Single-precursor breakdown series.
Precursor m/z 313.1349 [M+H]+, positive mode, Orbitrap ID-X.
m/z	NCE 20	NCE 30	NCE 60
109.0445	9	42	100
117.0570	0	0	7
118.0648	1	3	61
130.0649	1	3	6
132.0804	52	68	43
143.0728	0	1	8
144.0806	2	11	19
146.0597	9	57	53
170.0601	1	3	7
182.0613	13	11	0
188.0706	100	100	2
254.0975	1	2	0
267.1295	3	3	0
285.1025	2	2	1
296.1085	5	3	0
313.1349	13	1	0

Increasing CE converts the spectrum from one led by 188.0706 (C11H10NO2+) to one led by 109.0445 (C7H6F+).
Base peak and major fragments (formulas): 188.0706 C11H10NO2+; 182.0613 C9H9FNO2+; 146.0597 C9H8NO+; 144.0806 C10H10N+; 132.0804 C9H10N+; 118.0648 C8H8N+; 109.0445 C7H6F+. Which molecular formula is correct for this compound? C18H17FN2O2. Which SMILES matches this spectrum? O=C(O)C(Cc1c[nH]c2ccccc12)NCc1ccccc1F. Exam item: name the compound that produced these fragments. N-(2-fluorobenzyl)tryptophan.
